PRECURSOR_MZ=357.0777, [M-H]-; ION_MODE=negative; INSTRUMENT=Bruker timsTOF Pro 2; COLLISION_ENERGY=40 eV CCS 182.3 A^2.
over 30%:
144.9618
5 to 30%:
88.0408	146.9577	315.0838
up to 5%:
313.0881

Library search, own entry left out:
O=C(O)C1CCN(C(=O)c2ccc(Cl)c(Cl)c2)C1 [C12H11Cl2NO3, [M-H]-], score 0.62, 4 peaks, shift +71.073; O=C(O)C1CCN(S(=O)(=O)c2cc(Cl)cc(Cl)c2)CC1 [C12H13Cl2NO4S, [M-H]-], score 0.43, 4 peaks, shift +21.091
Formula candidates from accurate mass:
C16H20Cl2N2O3 (-0.3 ppm), C23H10N4O (-1.4 ppm), C21H15N2O2P (-6.0 ppm), C23H15FOS (+6.2 ppm); 129 CHNOPSFCl formulas within 10 ppm
Based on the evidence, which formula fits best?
C16H20Cl2N2O3
Which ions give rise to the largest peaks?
313.0881 C15H19Cl2N2O-, 144.9618 C6H3Cl2-, 88.0408 C3H6NO2-
Best-matching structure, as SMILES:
CN(CC(=O)O)C1CCCN(C(=O)c2ccc(Cl)c(Cl)c2)CC1
So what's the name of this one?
2-{[1-(3,4-dichlorobenzoyl)azepan-4-yl](methyl)amino}acetic acid
